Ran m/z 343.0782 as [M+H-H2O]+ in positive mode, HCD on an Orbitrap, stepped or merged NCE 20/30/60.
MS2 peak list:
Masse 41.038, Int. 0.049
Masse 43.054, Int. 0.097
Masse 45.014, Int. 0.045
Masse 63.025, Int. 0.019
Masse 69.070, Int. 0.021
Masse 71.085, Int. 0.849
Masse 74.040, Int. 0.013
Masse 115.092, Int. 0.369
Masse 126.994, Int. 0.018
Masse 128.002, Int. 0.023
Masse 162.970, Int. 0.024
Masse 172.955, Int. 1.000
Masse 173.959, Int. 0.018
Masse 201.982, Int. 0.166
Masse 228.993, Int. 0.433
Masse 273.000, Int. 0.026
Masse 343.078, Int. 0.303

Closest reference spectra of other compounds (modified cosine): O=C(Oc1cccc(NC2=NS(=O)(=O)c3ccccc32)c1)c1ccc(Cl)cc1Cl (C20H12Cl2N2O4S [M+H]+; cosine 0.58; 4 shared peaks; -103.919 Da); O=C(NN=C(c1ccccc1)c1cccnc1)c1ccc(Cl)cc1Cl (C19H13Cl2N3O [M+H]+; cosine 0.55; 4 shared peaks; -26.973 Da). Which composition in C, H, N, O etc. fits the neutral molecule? C14H19BCl2N2O4. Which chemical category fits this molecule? Benzenoids > Benzene and substituted derivatives > Benzoic acids and derivatives. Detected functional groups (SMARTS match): amide, benzene ring, aryl chloride. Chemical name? Ixazomib. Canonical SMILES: CC(C)CC(NC(=O)CNC(=O)c1cc(Cl)ccc1Cl)B(O)O.
